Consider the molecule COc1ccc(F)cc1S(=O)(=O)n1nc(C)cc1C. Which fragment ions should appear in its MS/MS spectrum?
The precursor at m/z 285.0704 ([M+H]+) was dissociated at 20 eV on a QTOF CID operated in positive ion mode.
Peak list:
77.0389 = 26
95.0295 = 69
97.0450 = 249
113.0400 = 22
125.0398 = 67
141.0352 = 185
189.0022 = 999
190.9992 = 58
285.0711 = 250
Collision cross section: 153.7
